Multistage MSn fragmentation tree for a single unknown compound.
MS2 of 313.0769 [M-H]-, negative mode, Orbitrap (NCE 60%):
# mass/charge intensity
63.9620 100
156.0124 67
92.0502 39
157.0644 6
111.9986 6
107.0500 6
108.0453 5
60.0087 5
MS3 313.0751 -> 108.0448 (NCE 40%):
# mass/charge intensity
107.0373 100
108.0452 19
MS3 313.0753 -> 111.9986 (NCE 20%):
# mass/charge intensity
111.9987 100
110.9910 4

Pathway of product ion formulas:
C15H13N4O2S- -(C10H9N4O)-> C5H4OS-
Formula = C15H14N4O2S
Class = Pyrazoles
Smiles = Nc1ccc(S(=O)(=O)Nc2ccnn2-c2ccccc2)cc1
Name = sulfaphenazole
